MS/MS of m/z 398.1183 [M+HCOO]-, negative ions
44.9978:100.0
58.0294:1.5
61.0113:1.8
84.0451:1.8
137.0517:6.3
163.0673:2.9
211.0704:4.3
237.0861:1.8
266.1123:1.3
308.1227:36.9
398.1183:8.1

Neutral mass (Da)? 353.1209. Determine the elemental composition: C16H20FN3O3S. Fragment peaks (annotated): 308.1227 C15H19FN3OS-, 211.0704 C10H12FN2S-, 137.0517 C7H6FN2-, 44.9978 CHO2-. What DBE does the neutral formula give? 8. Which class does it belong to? Thiomorpholines. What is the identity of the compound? Sutezolid. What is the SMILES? CC(=O)NCC1CN(c2ccc(N3CCSCC3)c(F)c2)C(=O)O1. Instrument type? Orbitrap ID-X. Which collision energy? stepped or merged NCE 15/20/60.
